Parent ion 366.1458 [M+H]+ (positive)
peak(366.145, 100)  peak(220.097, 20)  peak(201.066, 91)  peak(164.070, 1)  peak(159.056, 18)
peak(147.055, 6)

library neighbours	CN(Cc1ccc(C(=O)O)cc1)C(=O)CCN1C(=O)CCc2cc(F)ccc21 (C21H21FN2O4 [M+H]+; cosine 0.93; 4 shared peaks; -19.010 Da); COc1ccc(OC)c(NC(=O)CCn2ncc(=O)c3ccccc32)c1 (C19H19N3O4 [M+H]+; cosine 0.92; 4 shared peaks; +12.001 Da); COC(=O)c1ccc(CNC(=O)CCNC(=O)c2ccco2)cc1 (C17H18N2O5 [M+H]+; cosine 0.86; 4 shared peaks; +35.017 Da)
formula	C20H19N3O4
fragments	220.097 C12H14NO3+, 201.066 C11H9N2O2+, 159.056 C9H7N2O+, 147.055 C8H7N2O+
smiles	O=C(CCn1ncc(=O)c2ccccc21)Nc1ccc2c(c1)OCCCO2
name	N-(3,4-dihydro-2H-1,5-benzodioxepin-7-yl)-3-(4-oxo-1,4-dihydrocinnolin-1-yl)propanamide
instrument	Bruker timsTOF Pro 2
collision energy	20 eV
ccs	189.1
